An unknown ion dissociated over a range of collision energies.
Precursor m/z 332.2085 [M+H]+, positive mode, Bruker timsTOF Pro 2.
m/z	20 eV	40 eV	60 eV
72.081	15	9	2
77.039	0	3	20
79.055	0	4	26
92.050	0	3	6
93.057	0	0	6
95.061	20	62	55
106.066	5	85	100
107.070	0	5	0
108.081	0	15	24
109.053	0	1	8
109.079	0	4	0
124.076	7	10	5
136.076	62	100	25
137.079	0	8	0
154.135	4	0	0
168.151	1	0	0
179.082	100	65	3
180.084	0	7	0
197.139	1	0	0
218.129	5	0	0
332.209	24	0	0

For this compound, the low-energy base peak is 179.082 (C9H11N2O2+) and the high-energy base peak is 106.066 (C7H8N+).
fragments: 179.082 C9H11N2O2+; 136.076 C8H10NO+; 108.081 C7H10N+; 106.066 C7H8N+; 95.061 C5H7N2+; 77.039 C6H5+; 72.081 C4H10N+
formula: C17H25N5O2
smiles: CCCN(Cc1cnn(C)c1)C(=O)NCc1ccc(C)nc1OC
